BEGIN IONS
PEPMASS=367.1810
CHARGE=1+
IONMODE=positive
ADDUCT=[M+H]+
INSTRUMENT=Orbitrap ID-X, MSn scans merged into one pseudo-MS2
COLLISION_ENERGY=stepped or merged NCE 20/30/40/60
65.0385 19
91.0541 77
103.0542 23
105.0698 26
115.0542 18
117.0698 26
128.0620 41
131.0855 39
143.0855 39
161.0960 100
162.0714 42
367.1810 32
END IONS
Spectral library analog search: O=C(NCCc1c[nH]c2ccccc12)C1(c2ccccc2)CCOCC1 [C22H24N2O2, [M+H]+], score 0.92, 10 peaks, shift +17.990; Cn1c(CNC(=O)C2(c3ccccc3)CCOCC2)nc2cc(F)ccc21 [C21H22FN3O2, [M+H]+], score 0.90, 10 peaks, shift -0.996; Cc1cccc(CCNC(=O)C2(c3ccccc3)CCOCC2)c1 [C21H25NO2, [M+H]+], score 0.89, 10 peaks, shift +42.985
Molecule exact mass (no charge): 366.1744
Write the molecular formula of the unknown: C22H23FN2O2
Neutral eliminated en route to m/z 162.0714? C12H15NO2
Contained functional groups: amide; benzene ring; indole; aryl fluoride
Can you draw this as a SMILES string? O=C(NCCc1c[nH]c2ccc(F)cc12)C1(c2ccccc2)CCOCC1
